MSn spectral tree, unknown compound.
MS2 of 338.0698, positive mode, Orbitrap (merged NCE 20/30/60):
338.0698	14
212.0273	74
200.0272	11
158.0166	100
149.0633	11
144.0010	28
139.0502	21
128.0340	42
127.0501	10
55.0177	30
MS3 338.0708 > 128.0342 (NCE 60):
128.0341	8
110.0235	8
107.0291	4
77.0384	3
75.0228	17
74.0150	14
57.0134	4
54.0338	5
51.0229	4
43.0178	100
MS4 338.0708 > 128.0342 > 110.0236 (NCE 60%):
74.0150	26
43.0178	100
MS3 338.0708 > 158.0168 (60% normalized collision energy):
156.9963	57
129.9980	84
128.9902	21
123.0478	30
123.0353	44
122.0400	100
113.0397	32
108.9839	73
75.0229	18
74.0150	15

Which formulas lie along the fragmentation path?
C15H14ClFN3O3+ -(C8H8N2O3)-> C7H6ClFN+
Adduct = [M+H]+
Formula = C15H13ClFN3O3
Smiles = Cc1cc(C(=O)N2CC(C(=O)Nc3ccc(F)c(Cl)c3)C2)no1
